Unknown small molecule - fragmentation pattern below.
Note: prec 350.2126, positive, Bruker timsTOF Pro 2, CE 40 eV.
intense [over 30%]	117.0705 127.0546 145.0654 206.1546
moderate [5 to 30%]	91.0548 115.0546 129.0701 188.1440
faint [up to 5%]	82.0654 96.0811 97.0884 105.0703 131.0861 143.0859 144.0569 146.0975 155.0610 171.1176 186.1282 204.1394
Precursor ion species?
[M+H]+
Elemental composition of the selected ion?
C23H28NO2+
What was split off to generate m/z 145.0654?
C13H19NO
Class-specific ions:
91.0548 = benzyl/tropylium
Candidate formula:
C23H27NO2
Equivalents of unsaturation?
11
Inferred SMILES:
O=C(C1CC1c1ccccc1)N1CCC(CO)(Cc2ccccc2)CC1
